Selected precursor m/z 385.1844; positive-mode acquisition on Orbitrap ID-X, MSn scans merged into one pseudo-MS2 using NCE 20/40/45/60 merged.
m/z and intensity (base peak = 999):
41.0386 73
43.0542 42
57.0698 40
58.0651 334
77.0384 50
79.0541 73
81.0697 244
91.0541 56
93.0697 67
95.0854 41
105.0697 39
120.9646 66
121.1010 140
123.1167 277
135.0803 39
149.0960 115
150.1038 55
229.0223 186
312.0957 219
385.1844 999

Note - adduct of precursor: [M+H]+
State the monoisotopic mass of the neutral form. 384.1776
Ion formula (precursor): C19H34BrN2O+
Peak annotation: 123.1167 C9H15+, 81.0697 C6H9+, 58.0651 C3H8N+
What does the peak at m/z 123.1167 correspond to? C9H15+
Lost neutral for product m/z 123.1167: C10H19BrN2O
Top-ranked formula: C19H33BrN2O
IHD? 4
Moieties: amide, secondary amine, piperidine
Propose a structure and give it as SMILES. CC1(C)CC(NC(=O)C23CCC(C)(C2Br)C3(C)C)CC(C)(C)N1
